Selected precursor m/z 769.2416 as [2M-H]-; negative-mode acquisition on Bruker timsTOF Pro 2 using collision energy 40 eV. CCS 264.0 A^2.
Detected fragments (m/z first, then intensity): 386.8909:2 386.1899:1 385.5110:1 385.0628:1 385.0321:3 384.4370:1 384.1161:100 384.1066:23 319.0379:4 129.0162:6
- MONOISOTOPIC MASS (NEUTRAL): 385.1238
- Which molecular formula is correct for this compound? C20H17F2N3O3
- Double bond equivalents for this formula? 13
- SMILES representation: O=C(c1n[nH]c2ccccc2c1=O)N1CCC(Oc2ccc(F)cc2F)CC1
